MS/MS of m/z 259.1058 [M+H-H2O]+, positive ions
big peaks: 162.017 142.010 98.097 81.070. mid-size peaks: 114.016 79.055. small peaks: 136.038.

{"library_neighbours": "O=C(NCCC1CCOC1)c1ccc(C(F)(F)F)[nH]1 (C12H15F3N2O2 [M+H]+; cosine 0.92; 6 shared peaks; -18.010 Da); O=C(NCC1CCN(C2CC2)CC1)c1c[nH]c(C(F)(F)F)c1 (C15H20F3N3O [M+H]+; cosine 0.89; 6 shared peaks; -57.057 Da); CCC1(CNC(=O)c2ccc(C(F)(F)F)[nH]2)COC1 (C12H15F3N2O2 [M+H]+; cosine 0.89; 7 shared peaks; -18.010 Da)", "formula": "C12H15F3N2O2", "smiles": "O=C(NCC1CCCC1O)c1ccc(C(F)(F)F)[nH]1", "name": "N-{[(1R,2S)-2-hydroxycyclopentyl]methyl}-5-(trifluoromethyl)-1H-pyrrole-2-carboxamide", "instrument": "Bruker timsTOF Pro 2", "collision_energy": "40 eV", "ccs": "155.0"}
